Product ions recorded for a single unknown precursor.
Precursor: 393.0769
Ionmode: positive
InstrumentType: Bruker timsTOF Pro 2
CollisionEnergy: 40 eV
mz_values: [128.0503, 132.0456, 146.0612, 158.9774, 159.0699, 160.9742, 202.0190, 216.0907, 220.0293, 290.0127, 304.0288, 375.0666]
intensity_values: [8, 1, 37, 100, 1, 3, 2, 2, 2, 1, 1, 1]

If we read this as [M+H]+, the neutral should be 393.0769 - 1.0073 = 392.0696 Da.
formula_candidates=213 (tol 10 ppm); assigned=C19H18Cl2N2O3; error=+0.4 ppm; rdbe=11
Peak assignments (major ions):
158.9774 C7H5Cl2+, loss of C12H14N2O3
146.0612 C9H8NO+, loss of C10H11Cl2NO2
128.0503 C9H6N+, loss of C10H13Cl2NO3
Bond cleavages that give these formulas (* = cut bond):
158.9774 *Cc1ccc(Cl)c(Cl)c1
146.0612 *CC1C(=O)Nc2ccccc21
In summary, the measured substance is O=C1Nc2ccccc2C1CC(=O)N(CCO)Cc1ccc(Cl)c(Cl)c1, of composition C19H18Cl2N2O3.
